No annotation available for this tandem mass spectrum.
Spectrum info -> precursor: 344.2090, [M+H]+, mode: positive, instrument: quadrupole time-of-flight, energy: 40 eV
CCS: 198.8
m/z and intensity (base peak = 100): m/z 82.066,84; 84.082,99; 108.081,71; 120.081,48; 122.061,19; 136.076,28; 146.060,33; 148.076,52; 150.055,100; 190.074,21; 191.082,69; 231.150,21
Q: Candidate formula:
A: C18H25N5O2
Q: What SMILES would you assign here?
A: CCCOc1ccccc1NC(=O)c1nnn(C2CCNCC2)c1C
